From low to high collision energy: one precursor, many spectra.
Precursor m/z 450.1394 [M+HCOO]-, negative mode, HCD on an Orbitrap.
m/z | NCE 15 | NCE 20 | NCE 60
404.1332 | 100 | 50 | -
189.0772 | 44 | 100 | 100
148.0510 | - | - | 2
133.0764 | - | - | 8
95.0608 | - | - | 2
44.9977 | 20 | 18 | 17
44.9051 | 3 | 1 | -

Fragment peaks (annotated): 404.1332 C19H17F3N5O2-
State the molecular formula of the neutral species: C19H18F3N5O2
Structure, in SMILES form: Cc1cc(C)n(-c2ccc(=O)n(CCNC(=O)c3cccc(C(F)(F)F)c3)n2)n1
